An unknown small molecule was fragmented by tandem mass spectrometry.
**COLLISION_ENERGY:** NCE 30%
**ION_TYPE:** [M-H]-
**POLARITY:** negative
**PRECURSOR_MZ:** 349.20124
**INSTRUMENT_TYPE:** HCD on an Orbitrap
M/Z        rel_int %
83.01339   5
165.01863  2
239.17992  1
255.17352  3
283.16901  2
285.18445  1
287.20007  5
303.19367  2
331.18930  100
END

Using [M-H]-, the arithmetic 349.20124 + 1.0073 gives 350.2085 Da for M.
Filtering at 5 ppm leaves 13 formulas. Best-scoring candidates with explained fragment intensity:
C15H31ClN4O3 +0.1 ppm, 97%
C14H31N4O4P +0.6 ppm, 98%
C20H30O5 -2.3 ppm, 98%
C13H30N6O3S -4.3 ppm, 97%
Result: C20H30O5 (-2.3 ppm, RDBE 6). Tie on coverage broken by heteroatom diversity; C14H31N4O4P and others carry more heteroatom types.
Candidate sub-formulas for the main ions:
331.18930 C20H27O4-, loss of water (H2O)
287.20007 C19H27O2-, loss of CH2O3
255.17352 C18H23O-, loss of C2H6O4
83.01339 C4H3O2-, loss of C16H26O3
Biosynthetic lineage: Terpenoids; Diterpenoids
Note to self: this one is C=C1CCC2C(C)(CO)C(O)CCC2(C)C1CC(O)C1=CCOC1=O, C20H30O5.
